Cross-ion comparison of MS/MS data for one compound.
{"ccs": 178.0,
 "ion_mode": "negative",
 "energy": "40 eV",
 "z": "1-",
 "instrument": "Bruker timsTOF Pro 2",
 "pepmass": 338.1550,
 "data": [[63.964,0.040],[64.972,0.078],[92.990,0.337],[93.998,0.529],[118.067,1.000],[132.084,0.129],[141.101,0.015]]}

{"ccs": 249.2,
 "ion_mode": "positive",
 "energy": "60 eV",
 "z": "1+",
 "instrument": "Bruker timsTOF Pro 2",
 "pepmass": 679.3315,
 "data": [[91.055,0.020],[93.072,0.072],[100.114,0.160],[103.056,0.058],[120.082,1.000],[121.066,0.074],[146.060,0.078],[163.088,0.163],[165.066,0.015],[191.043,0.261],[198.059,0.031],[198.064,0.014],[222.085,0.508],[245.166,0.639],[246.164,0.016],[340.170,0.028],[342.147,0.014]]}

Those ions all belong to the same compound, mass 339.1623 from 338.1550 as [M-H]-; 339.1621 from 679.3315 as [2M+H]+.
formula: C16H25N3O3S
fragments: from the [2M+H]+ precursor, 245.166 C15H21N2O+; 163.088 C9H11N2O+; 146.060 C9H8NO+; 120.082 C8H10N+; 100.114 C6H14N+
smiles: CNS(=O)(=O)Cc1ccc(CNC(=O)NC2CCCCC2)cc1
